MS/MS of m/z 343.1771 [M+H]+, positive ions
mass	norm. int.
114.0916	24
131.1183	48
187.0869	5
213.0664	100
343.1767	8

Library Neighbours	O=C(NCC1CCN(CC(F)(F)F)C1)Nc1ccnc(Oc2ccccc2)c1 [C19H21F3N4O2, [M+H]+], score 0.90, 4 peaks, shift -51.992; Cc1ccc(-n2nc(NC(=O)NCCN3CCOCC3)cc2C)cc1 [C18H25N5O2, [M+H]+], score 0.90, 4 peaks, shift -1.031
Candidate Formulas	C18H22N4O3 (+1.8 ppm), C12H24F2N4O5 (-4.8 ppm), C15H26N4O3S (-8.0 ppm); 48 CHNOPSFCl formulas within 10 ppm
Formula	C18H22N4O3
Name	2-methyl-N-(2-{[(2-phenoxypyridin-4-yl)carbamoyl]amino}ethyl)propanamide
Smiles	CC(C)C(=O)NCCNC(=O)Nc1ccnc(Oc2ccccc2)c1
Instrument	Bruker timsTOF Pro 2
Collision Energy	20 eV
Ccs	185.1
